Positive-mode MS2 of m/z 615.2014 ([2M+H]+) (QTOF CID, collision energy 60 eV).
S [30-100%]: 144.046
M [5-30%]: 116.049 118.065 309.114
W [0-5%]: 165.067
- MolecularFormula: C17H13N3O3
- Fragment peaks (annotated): 165.067 C8H9N2O2+; 144.046 C9H6NO+; 118.065 C8H8N+; 116.049 C8H6N+
- Can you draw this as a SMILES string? n1(C)c(=O)oc2cc(NC(=O)c3ccc4cc[nH]c4c3)ccc21
